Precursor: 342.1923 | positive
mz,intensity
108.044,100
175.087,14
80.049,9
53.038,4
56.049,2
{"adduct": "[M+H]+", "formula": "C18H23N5O2", "fragments": "175.087 C10H11N2O+, 108.044 C6H6NO+, 80.049 C5H6N+", "rdbe": "10", "name": "2-{4-[(6-PROPOXYPYRIDIN-3-YL)METHYL]PIPERAZINE-1-CARBONYL}PYRAZINE", "smiles": "CCCOc1ccc(CN2CCN(C(=O)c3cnccn3)CC2)cn1", "instrument": "Orbitrap ID-X", "collision_energy": "NCE 60"}
